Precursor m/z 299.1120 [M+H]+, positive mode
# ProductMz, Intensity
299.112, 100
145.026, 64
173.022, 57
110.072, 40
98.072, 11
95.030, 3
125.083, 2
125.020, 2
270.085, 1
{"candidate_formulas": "C13H13F3N4O (+1.9 ppm), C15H22O2S2 (-4.7 ppm), C9H20FN4O2PS (+6.2 ppm); 38 CHNOPSFCl formulas within 10 ppm", "formula": "C13H13F3N4O", "groups": "amide; benzene ring; trifluoromethyl", "smiles": "c1(C(F)(F)F)ccc(C(=O)NCc2nnc(C)n2C)cc1", "instrument": "Bruker timsTOF Pro 2", "collision_energy": "stepped 20/40/60 eV", "ccs": "169.7"}
